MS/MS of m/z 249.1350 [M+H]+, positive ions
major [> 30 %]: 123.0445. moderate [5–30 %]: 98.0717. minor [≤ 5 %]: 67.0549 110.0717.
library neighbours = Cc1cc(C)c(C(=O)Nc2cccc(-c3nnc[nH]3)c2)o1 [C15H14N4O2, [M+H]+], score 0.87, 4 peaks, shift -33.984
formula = C12H16N4O2
smiles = Cc1coc(C)c1C(=O)NCc1nnc(C)n1C
name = N-[(4,5-dimethyl-4H-1,2,4-triazol-3-yl)methyl]-2,4-dimethylfuran-3-carboxamide
instrument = Bruker timsTOF Pro 2
collision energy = 40 eV
ccs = 159.8
